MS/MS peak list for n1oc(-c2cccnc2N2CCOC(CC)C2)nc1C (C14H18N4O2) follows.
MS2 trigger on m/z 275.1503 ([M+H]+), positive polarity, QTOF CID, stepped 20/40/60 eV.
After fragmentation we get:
275.1508 69 C14H19N4O2+
221.1038 4 C10H13N4O2+
203.0935 28 C10H11N4O+
161.0705 5 C9H9N2O+
147.0559 100 C8H7N2O+
121.0419 6
120.0563 8 C6H6N3+
119.0608 18 C7H7N2+
106.0289 8
93.0460 7 C5H5N2+
92.0496 13
78.0339 23 C5H4N+
CCS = 159.2
